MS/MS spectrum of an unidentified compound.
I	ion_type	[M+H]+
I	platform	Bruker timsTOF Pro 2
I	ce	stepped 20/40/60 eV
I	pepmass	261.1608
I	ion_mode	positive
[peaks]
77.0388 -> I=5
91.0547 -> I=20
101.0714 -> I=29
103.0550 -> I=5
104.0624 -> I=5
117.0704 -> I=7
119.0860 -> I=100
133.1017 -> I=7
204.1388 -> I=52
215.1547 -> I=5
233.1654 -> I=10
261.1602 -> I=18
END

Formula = C15H20N2O2
Smiles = Cc1ccc(CCC(=O)N2CCNC(=O)C2)c(C)c1
